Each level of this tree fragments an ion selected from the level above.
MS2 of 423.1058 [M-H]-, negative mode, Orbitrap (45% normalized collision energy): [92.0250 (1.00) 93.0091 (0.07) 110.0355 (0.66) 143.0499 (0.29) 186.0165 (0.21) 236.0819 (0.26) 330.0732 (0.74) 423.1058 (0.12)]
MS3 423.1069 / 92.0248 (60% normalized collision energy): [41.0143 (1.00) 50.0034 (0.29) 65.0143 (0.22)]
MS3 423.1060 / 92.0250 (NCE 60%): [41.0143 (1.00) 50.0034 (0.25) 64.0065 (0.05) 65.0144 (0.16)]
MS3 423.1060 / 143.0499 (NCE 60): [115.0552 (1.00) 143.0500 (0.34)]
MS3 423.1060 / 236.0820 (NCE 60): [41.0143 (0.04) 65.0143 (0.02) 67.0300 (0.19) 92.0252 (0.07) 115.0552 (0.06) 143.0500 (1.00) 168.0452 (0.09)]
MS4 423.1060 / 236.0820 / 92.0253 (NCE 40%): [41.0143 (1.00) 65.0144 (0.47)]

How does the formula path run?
C22H14F3N4O2-, minus C18H12F3NO2 gives C4H2N3-
C22H14F3N4O2-, minus C18H12F3NO2 gives C4H2N3-
C22H14F3N4O2-, minus C12H7F3N4O gives C10H7O-
C22H14F3N4O2-, minus C8H4F3NO gives C14H10N3O-, minus C10H8O gives C4H2N3-
Neutral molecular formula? C22H15F3N4O2
SMILES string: Nc1nccc(Oc2ccc3c(C(=O)Nc4cccc(C(F)(F)F)c4)cccc3c2)n1
